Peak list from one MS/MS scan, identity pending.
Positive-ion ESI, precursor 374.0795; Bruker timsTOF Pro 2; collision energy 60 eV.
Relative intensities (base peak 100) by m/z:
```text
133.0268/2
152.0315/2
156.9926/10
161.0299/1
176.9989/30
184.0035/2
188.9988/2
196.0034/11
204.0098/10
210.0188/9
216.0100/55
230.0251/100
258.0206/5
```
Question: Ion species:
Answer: [M+H]+
Question: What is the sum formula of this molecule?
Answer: C15H14F3N3O3S
Question: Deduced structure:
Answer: NC(=O)C1(O)CN(C(=O)CCc2nc3cc(C(F)(F)F)ccc3s2)C1
